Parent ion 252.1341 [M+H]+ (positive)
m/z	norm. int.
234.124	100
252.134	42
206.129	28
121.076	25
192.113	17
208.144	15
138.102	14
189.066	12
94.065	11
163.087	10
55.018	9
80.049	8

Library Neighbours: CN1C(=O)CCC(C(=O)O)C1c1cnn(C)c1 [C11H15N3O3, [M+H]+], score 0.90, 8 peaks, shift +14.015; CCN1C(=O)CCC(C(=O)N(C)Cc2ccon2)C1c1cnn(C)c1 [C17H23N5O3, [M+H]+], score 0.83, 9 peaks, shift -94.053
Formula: C12H17N3O3
Neutral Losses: H2O (water) to 234.124; CO2 (carbon dioxide) to 208.144; CH2O2 (formic acid (or H2O + CO)) to 206.129
Smiles: CCN1C(=O)CCC(C(=O)O)C1c1cnn(C)c1
Instrument: Orbitrap ID-X, MSn scans merged into one pseudo-MS2
Collision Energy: stepped or merged NCE 15/20/30/40/60
